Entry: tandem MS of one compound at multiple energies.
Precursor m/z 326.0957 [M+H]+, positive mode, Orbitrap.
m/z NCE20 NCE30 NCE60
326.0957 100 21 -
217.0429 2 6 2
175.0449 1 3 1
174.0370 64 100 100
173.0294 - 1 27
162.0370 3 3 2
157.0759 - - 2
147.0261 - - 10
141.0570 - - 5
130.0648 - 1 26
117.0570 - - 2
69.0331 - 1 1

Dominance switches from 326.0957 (C17H16N3O2S+) to 174.0370 (C10H8NS+) across the collision energy range.
What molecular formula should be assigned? C17H15N3O2S. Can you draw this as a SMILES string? O=C(NCc1cccnc1-c1cccs1)c1cc(C2CC2)on1.
